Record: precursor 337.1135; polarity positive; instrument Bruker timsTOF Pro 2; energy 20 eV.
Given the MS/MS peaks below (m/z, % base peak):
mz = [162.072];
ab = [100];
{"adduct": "[M+H]+", "neutral_mass": "336.1056", "formula": "C15H17FN4O2S", "name": "1-ethyl-N-[2-(5-fluoro-1H-indol-3-yl)ethyl]-1H-pyrazole-4-sulfonamide", "smiles": "CCn1cc(S(=O)(=O)NCCc2c[nH]c3ccc(F)cc23)cn1"}
